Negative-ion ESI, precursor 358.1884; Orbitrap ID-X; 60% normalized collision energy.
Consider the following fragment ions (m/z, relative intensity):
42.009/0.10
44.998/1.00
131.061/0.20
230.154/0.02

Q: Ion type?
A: [M+HCOO]-
Q: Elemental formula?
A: C17H23N5O
Q: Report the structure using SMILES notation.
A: Cc1ccc(-n2nnnc2CNC(=O)CCC2CCCC2)cc1
